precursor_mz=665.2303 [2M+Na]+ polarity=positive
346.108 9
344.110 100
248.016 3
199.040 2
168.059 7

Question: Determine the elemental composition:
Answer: C17H20FNO2S
Question: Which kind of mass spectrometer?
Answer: Bruker timsTOF Pro 2
Question: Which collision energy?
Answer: 40 eV
Question: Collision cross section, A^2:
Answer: 250.4
